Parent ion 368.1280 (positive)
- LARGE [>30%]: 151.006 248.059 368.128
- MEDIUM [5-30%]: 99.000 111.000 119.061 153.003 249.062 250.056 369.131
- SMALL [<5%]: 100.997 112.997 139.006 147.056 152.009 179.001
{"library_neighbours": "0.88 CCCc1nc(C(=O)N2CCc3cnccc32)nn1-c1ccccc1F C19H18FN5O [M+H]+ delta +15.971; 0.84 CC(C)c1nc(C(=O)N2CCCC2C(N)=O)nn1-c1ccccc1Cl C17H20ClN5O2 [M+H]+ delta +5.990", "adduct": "[M+H]+", "candidate_formulas": "C13H22FN3O6S (-1.7 ppm), C19H18ClN5O (+2.0 ppm), C17H22FN3OS2 (+5.2 ppm); 101 CHNOPSFCl formulas within 10 ppm", "formula": "C19H18ClN5O", "fragments": "248.059 C12H11ClN3O+; 119.061 C7H7N2+; 111.000 C6H4Cl+", "smiles": "CCCc1nc(C(=O)N2CCc3cnccc32)nn1-c1ccccc1Cl", "instrument": "Bruker timsTOF Pro 2", "collision_energy": "stepped 20/40/60 eV", "ccs": "193.8"}
